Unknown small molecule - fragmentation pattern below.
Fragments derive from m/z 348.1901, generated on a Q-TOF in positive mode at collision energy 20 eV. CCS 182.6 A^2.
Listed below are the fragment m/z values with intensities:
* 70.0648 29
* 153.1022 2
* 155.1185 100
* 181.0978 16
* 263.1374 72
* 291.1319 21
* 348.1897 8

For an [M+H]+ ion, the uncharged species has mass 348.1901 - 1.0073 = 347.1828 Da.
With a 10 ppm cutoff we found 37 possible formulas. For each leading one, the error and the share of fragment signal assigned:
C9H24F3N9S +0.2 ppm, 100%
C11H22FN9O3 -0.4 ppm, 100%
C16H24F3N3O2 +2.2 ppm, 100%
C14H21N9O2 +2.9 ppm, 100%
C18H25N3O4 -4.8 ppm, 100%
Fragment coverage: C16H24F3N3O2 equals C14H21N9O2. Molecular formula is C16H24F3N3O2 (+2.2 ppm, RDBE 5).
Interpretation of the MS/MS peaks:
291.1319 C13H18F3N2O2+, loss of C3H7N
263.1374 C12H18F3N2O+, loss of C4H7NO
181.0978 C9H13N2O2+, loss of C7H12F3N
155.1185 C8H15N2O+, loss of C8H10F3NO
70.0648 C4H8N+, loss of C12H17F3N2O2; pyrrolinium (proline/pyrrolidine immonium)
Cleavage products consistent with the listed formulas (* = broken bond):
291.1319 *C(=O)C1CCCN1C(=O)NC(C1CCCC1)C(F)(F)F
263.1374 *C1CCCN1C(=O)NC(C1CCCC1)C(F)(F)F
181.0978 *C(=O)N1CCCC1C(=O)NC1CC1
155.1185 *N1CCCC1C(=O)NC1CC1
Match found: C16H24F3N3O2 / O=C(NC1CC1)C1CCCN1C(=O)NC(C1CCCC1)C(F)(F)F
